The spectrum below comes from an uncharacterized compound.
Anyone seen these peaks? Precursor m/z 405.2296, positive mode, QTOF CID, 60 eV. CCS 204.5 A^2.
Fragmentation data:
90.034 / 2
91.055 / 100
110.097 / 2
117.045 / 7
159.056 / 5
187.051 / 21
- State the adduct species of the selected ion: [M+H]+
- Any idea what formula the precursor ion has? C24H29N4O2+
- Loss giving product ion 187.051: C14H22N2
- Predicted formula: C24H28N4O2
- Enter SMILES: Cc1nc(-c2cccc(C(=O)NCCC3CC(C)N(Cc4ccccc4)C3)c2)no1
